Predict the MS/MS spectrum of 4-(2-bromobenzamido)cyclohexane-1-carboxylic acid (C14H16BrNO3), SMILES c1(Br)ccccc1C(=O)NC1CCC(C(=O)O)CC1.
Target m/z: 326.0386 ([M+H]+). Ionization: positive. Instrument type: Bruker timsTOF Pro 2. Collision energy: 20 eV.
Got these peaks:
strong (>30%): 182.9444 [C7H4BrO+]
medium (5-30%): 199.9703 [C7H7BrNO+] 308.0282 [C14H15BrNO2+] 326.0393 [C14H17BrNO3+]
weak (<5%): 126.0931 [C7H12NO+]
CCS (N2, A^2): 160.7
